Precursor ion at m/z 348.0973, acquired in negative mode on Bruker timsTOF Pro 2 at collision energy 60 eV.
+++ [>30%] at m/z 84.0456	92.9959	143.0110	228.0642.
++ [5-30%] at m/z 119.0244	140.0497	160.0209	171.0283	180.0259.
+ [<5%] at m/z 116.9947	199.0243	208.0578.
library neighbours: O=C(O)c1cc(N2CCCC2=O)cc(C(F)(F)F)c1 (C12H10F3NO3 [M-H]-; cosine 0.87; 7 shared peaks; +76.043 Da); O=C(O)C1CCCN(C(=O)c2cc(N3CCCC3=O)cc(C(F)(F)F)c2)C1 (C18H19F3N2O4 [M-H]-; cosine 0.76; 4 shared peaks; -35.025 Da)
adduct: [M-H]-
candidate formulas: C13H26Cl2FNO2S (+0.1 ppm), C17H14F3N3O2 (+2.2 ppm), C14H18ClF6N (+4.0 ppm), C8H18ClF2N7O4 (-8.9 ppm); 87 CHNOPSFCl formulas within 10 ppm
formula: C17H14F3N3O2
fragments: 228.0642 C11H9F3NO-, 143.0110 C7H2F3-, 84.0456 C4H6NO-
smiles: O=C(Nc1ccccn1)c1cc(N2CCCC2=O)cc(C(F)(F)F)c1
